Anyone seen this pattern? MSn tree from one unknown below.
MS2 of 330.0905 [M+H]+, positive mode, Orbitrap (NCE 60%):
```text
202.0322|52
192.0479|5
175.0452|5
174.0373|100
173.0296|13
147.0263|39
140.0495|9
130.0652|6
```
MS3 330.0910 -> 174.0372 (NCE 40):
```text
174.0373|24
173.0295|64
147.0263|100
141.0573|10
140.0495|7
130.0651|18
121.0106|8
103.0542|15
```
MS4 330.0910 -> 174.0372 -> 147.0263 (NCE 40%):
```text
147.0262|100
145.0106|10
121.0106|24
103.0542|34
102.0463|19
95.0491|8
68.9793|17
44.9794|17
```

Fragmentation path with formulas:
C16H16N3O3S+ -(C6H8N2O3)-> C10H8NS+ -(CHN)-> C9H7S+
Deduce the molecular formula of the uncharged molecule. C16H15N3O3S
Record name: N-(2,6-dioxopiperidin-3-yl)-2-methyl-6-(thiophen-2-yl)pyridine-3-carboxamide
In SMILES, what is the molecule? Cc1nc(-c2cccs2)ccc1C(=O)NC1CCC(=O)NC1=O
